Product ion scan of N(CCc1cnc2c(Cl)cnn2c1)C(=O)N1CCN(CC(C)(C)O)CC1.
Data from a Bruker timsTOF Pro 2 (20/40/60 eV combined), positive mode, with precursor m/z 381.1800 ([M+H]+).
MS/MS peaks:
# MZ | Height | Ion
85.077 | 46 | C4H9N2+
86.097 | 36 | C5H12N+
98.097 | 66 | C6H12N+
112.113 | 78 | C7H14N+
141.139 | 626 | C8H17N2+
159.150 | 999 | C8H19N2O+
363.170 | 49 | C17H24ClN6O+
381.181 | 168 | C17H26ClN6O2+
CCS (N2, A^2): 180.9
